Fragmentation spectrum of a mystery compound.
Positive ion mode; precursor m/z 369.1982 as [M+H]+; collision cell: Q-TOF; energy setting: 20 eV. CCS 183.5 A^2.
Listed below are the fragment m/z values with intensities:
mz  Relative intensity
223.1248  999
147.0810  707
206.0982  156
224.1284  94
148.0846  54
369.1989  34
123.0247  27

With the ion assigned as [M+H]+, the free molecule has mass 369.1982 - 1.0073 = 368.1909.
Taking C22H25FN2O2 from the 52 candidates at 10 ppm (+2.5 ppm error, RDBE 11).
Interpreting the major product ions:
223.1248 C12H16FN2O+, loss of C10H10O
206.0982 C12H13FNO+, loss of C10H13NO
Pieces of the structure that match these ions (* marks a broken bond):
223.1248 *NC1CCN(C(=O)c2ccccc2F)CC1
206.0982 *C1CCN(C(=O)c2ccccc2F)CC1
With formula C22H25FN2O2, the structure that explains the spectrum is O=C(c1ccccc1F)N1CCC(NC2CCCOc3ccccc32)CC1.
